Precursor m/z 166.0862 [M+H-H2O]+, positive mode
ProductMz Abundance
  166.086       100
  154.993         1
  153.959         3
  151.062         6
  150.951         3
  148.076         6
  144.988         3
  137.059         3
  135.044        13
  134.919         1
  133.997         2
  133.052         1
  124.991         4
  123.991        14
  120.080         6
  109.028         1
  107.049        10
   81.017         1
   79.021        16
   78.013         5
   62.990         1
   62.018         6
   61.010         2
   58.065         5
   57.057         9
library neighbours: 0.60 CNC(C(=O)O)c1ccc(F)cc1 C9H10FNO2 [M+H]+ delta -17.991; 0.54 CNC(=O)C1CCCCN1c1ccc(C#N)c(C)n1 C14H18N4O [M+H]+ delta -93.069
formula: C9H13NO3
neutral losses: CH5N (methylamine) to 135.044
class: Phenols
groups: phenol; alcohol; secondary amine; benzene ring
smiles: CNCC(O)c1ccc(O)c(O)c1
name: DL-Adrenaline
instrument: Orbitrap ID-X
collision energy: 20% (normalized)
